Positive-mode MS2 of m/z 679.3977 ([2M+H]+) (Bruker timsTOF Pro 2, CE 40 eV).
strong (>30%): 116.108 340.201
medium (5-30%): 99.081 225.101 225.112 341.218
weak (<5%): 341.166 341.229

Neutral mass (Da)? 339.1947. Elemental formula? C20H25N3O2. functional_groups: urea, benzene ring, pyridine. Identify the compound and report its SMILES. CC(NC(=O)NC(C)C1CCCO1)c1ccc(-c2cccnc2)cc1. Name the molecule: 3-[1-(oxolan-2-yl)ethyl]-1-{1-[4-(pyridin-3-yl)phenyl]ethyl}urea.
